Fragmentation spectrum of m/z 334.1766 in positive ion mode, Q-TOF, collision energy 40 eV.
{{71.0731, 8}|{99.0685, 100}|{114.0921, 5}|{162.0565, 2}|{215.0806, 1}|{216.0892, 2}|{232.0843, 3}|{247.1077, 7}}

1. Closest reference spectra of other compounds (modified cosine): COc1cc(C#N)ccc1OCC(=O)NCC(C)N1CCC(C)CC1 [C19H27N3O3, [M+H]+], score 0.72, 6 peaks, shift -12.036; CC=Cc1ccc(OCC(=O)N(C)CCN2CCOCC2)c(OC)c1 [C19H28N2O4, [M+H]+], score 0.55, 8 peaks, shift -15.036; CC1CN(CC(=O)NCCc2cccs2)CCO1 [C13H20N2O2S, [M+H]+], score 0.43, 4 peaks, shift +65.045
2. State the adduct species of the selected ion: [M+H]+
3. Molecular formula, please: C17H23N3O4
4. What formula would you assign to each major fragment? 247.1077 C13H15N2O3+; 114.0921 C6H12NO+; 99.0685 C5H9NO+; 71.0731 C4H9N+
5. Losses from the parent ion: C4H9NO (morpholine) to 247.1077
6. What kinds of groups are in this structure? amide, methoxy, tertiary amine, nitrile, benzene ring, morpholine
7. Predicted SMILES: c1(OC)cc(C#N)ccc1OCC(=O)N(C)CCN1CCOCC1
